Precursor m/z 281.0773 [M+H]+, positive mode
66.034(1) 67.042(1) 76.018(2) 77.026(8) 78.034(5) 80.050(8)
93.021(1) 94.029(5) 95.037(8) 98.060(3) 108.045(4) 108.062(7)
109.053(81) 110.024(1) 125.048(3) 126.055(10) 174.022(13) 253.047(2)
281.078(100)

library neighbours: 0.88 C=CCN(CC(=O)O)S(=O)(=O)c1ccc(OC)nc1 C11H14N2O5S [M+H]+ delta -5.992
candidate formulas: C18H10F2O (+0.2 ppm), C10H14F2N2O3S (+2.5 ppm), C9H16ClF3O4 (+3.9 ppm), C10H17FN2O2S2 (-5.4 ppm), C7H12F4N2O5 (+6.4 ppm); 45 CHNOPSFCl formulas within 10 ppm
formula: C10H14F2N2O3S
fragments: 174.022 C6H8NO3S+; 109.053 C6H7NO+; 80.050 C5H6N+
smiles: CCN(CC(F)F)S(=O)(=O)c1ccc(OC)nc1
name: N-(2,2-difluoroethyl)-N-ethyl-6-methoxypyridine-3-sulfonamide
instrument: Bruker timsTOF Pro 2
collision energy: stepped 20/40/60 eV
ccs: 154.4
